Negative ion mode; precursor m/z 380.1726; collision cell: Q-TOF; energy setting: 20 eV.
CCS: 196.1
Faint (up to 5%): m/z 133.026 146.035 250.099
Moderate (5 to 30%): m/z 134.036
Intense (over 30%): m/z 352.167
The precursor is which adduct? [M-H]-
Formula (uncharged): C20H23N5O3
What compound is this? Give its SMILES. CC(NC(=O)c1cccn2nnnc12)C(OC1CCOCC1)c1ccccc1
